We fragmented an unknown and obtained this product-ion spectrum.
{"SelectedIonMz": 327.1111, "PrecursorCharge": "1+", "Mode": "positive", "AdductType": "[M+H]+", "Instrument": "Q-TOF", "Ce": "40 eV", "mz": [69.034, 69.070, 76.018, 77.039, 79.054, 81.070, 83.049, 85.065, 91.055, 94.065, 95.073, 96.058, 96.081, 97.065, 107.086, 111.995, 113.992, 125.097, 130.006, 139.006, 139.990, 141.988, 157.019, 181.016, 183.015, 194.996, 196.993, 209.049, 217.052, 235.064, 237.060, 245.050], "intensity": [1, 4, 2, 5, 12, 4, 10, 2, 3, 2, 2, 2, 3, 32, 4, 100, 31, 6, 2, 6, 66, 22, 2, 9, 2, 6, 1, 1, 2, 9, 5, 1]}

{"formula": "C15H19ClN2O4", "smiles": "c1(Cl)ccc(C(=O)NC2(C(=O)O)CC(OCC)C2(C)C)nc1", "name": "1-(5-chloropyridine-2-amido)-3-ethoxy-2,2-dimethylcyclobutane-1-carboxylic acid"}
